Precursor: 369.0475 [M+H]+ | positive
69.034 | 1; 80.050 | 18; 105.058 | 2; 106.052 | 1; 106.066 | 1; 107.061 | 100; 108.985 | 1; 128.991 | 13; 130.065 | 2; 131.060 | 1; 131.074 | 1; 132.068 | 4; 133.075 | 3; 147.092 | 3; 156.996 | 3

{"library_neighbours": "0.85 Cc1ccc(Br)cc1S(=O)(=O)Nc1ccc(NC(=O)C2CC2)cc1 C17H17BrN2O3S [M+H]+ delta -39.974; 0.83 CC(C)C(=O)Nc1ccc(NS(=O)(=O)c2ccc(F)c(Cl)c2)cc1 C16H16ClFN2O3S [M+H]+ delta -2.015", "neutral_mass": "368.0398", "formula": "C16H14ClFN2O3S", "smiles": "O=C(Nc1ccc(NS(=O)(=O)c2ccc(F)c(Cl)c2)cc1)C1CC1", "instrument": "Bruker timsTOF Pro 2", "collision_energy": "60 eV", "ccs": "189.2"}
